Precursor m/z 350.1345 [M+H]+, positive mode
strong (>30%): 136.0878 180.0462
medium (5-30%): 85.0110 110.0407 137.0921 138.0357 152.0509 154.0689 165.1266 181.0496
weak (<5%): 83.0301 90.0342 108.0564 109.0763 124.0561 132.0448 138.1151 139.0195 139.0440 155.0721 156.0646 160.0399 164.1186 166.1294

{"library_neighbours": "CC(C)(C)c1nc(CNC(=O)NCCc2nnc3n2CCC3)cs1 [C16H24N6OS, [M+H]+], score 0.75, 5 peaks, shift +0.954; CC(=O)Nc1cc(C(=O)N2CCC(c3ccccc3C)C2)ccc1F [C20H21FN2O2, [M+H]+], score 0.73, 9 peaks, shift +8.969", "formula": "C17H20FN3O2S", "fragments": "180.0462 C9H7FNO2+, 154.0689 C8H12NS+, 152.0509 C8H7FNO+, 138.0357 C7H5FNO+, 110.0407 C6H5FN+", "groups": "amide, benzene ring, thiazole, aryl fluoride", "smiles": "CC(=O)Nc1cc(C(=O)NCCc2csc(C(C)C)n2)ccc1F", "instrument": "Bruker timsTOF Pro 2", "collision_energy": "40 eV", "ccs": "185.7"}
